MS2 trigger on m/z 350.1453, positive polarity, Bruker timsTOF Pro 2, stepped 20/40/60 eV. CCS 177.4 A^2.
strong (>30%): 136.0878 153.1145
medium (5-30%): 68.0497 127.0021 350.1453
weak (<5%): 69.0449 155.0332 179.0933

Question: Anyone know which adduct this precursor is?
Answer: [M+H]+
Question: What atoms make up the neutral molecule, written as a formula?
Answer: C16H20FN5OS
Question: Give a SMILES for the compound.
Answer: Cc1nc2n(n1)CCCC2NC(=O)NCCSc1ccccc1F
